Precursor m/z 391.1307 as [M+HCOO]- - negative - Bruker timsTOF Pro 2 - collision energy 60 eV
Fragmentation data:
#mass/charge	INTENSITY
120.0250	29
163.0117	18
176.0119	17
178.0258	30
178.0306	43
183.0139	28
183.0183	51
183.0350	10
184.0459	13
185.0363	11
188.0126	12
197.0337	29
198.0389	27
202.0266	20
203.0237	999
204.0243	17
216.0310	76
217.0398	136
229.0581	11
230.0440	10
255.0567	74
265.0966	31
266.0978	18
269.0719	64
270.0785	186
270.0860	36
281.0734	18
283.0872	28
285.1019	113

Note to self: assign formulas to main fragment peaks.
285.1019 C14H13F4N2-; 269.0719 C13H9F4N2-; 217.0398 C9H5F4N2-; 203.0237 C8H3F4N2-
Determine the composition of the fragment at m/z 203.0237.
C8H3F4N2-
Determine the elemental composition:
C16H18F4N2O2
Substance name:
2-[(3R,4S)-3,4-bis(hydroxymethyl)-3,4-dimethylpyrrolidin-1-yl]-5-fluoro-4-(trifluoromethyl)benzonitrile
Which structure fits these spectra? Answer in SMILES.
CC1(CO)CN(c2cc(C(F)(F)F)c(F)cc2C#N)CC1(C)CO
